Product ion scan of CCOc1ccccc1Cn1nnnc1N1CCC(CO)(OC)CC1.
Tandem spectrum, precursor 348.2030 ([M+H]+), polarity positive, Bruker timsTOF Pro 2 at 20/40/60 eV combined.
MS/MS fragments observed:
135.0813[100.0]
91.0546[52.3]
107.0495[12.2]
107.0860[8.7]
77.0391[4.7]
316.1774[3.6]
79.0547[3.6]
117.0704[2.7]
115.0547[2.1]
Collision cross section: 178.8
